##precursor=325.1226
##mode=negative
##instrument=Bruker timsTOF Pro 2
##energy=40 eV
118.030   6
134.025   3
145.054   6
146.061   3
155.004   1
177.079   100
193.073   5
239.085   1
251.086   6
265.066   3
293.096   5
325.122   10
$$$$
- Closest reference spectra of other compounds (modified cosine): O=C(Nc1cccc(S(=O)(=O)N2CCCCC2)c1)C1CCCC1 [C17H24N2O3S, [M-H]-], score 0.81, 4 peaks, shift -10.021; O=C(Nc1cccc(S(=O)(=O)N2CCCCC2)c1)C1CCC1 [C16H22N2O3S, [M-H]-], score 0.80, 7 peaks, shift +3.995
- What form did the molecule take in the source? [M-H]-
- What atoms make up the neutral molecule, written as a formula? C15H22N2O4S
- Identify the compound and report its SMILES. COCCC(=O)Nc1ccc(S(=O)(=O)NC2CCCC2)cc1
